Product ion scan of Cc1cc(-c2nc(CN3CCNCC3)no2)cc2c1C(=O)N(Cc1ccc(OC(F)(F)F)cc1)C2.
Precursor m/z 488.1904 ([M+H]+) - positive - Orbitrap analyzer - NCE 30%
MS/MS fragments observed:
m/z (Th)	Rel. Int. %	annotation
99.0915	100	C5H11N2+
70.0650	6	C4H8N+
56.0494	5	C3H6N+
97.0759	2	C5H9N2+
